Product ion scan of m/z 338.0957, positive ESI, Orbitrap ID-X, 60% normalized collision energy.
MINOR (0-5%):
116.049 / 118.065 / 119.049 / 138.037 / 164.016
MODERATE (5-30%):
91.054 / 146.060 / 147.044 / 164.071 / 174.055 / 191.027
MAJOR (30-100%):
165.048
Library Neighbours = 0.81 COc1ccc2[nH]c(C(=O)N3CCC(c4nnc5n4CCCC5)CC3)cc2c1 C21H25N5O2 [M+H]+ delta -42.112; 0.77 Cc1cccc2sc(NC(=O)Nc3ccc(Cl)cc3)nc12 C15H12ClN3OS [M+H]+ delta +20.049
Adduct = [M+H]+
Neutral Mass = 337.0885
Formula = C18H15N3O2S
Smiles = Cc1ccc2nc(NC(=O)Cc3noc4ccc(C)cc34)sc2c1
